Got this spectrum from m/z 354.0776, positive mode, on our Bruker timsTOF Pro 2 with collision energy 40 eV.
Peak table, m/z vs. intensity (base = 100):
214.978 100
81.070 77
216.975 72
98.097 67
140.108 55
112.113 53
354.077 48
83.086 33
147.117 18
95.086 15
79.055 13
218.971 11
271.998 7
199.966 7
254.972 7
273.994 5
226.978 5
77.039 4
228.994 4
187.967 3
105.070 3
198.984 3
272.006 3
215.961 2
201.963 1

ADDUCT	[M+H]+
FORMULA	C16H17Cl2N3O2
DIAGNOSTIC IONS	77.039 = phenyl
RDBE	9
GROUPS	amide, benzene ring, pyrimidine, aryl chloride
SMILES	O=C(Cn1cnc2c(Cl)cc(Cl)cc2c1=O)NC1CCCCC1
